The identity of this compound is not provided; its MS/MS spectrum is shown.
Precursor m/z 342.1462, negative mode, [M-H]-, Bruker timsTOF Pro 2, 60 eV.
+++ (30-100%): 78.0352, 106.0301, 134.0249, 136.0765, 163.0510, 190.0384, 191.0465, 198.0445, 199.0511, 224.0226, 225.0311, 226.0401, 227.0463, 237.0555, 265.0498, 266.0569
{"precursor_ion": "C18H20N3O4-", "fragments": "191.0465 C9H7N2O3-; 190.0384 C9H6N2O3-; 106.0301 C6H4NO-", "formula": "C18H21N3O4", "rdbe": "10", "smiles": "C(C)(C)Oc1ccc(C(=O)Nc2ccc(OC)cc2C(=O)NC)cn1"}
